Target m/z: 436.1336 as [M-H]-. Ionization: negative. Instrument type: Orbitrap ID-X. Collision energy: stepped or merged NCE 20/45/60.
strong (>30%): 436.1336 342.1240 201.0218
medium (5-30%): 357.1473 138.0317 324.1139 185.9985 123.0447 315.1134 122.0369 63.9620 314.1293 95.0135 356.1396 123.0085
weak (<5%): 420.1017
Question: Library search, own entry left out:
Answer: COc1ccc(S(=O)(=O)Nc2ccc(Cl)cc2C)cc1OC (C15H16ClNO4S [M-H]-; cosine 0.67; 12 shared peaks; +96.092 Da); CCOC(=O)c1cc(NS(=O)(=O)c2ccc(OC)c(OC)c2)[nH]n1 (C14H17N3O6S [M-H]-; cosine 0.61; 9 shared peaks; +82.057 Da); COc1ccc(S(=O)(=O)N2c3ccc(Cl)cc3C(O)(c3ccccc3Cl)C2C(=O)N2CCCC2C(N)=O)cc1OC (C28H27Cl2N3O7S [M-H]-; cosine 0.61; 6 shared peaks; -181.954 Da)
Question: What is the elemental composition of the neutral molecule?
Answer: C23H23N3O4S
Question: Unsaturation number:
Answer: 14
Question: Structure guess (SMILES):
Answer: COc1ccc(S(=O)(=O)Nc2cc(-c3cn4ccc(C)cc4n3)ccc2C)cc1OC
Question: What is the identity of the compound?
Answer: 3,4-DIMETHOXY-N-(2-METHYL-5-{7-METHYLIMIDAZO[1,2-A]PYRIDIN-2-YL}PHENYL)BENZENE-1-SULFONAMIDE
